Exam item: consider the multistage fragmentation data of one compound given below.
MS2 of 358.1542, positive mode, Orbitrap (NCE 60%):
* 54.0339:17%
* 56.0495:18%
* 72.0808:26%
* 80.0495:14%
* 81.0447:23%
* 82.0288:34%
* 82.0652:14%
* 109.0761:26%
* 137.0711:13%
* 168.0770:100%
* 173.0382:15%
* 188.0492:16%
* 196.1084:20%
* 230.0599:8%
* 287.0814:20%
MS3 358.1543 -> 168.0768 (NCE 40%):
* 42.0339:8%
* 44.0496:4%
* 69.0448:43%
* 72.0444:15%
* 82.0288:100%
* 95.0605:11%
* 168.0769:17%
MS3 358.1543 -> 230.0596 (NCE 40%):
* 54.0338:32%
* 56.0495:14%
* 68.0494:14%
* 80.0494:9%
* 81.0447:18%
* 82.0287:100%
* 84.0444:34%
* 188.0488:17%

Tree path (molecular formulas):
C14H24N5O4S+ -(C7H14N2O2S)-> C7H10N3O2+
adduct	[M+H]+
formula	C14H23N5O4S
smiles	Cn1c(N2CCC(NS(=O)(=O)N3CCCC3)C2)cc(=O)n(C)c1=O
